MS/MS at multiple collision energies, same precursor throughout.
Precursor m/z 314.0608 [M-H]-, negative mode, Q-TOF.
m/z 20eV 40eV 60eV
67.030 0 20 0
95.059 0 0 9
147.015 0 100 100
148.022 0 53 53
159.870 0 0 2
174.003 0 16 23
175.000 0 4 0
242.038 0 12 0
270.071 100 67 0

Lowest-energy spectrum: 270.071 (C14H12N3OS-) on top. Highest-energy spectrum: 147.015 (C8H5NS-) on top.
{"formula": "C15H13N3O3S", "smiles": "CCn1cc(C(=O)Nc2ccc3sc(C(=O)O)cc3c2)cn1"}
